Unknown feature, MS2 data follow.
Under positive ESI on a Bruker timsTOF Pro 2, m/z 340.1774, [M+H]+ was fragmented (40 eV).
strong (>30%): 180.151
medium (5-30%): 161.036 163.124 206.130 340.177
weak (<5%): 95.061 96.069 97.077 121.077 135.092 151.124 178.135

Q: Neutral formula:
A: C18H21N5O2
Q: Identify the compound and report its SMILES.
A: Cn1ccnc1CC1CCCN(C(=O)c2cc(-c3ccco3)[nH]n2)C1
Q: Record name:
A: 1-[5-(furan-2-yl)-1H-pyrazole-3-carbonyl]-3-[(1-methyl-1H-imidazol-2-yl)methyl]piperidine
